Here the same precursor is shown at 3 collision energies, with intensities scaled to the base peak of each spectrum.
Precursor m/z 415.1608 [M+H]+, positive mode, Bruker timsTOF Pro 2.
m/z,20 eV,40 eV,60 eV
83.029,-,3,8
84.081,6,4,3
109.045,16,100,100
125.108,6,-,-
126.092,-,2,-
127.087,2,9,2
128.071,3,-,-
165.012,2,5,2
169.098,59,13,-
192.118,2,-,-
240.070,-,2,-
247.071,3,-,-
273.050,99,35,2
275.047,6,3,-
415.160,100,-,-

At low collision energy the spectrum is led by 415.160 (C21H24FN4O2S+); at high energy, 109.045 (C7H6F+) takes over.
What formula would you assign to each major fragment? 273.050 C14H10FN2OS+, 169.098 C8H13N2O2+, 109.045 C7H6F+. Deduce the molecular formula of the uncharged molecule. C21H23FN4O2S. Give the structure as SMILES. CC(=O)NC1CCCN(C(=O)c2cc3c(C)nn(Cc4ccc(F)cc4)c3s2)C1.
